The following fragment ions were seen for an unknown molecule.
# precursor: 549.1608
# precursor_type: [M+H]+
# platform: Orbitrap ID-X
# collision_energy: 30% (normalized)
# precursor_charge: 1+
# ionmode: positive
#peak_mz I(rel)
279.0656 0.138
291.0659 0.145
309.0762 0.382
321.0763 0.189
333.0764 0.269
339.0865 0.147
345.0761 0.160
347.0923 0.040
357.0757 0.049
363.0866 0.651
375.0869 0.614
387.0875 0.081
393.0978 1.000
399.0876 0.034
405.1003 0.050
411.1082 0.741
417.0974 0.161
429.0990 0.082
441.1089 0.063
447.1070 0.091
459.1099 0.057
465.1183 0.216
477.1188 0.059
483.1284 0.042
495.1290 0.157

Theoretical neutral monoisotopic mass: 548.1530. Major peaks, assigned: 465.1183 C25H21O9+, 411.1082 C22H19O8+, 393.0978 C22H17O7+, 375.0869 C22H15O6+, 363.0866 C21H15O6+, 333.0764 C20H13O5+, 321.0763 C19H13O5+, 309.0762 C18H13O5+. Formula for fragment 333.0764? C20H13O5+. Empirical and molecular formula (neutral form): C26H28O13. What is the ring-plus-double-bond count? 13. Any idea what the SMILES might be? O=c1cc(-c2ccccc2)oc2c(C3OCC(O)C(O)C3O)c(O)c(C3OC(CO)C(O)C(O)C3O)c(O)c12. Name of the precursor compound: Chrysin 6-C-glucoside 8-C-arabinoside. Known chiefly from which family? Lamiaceae.
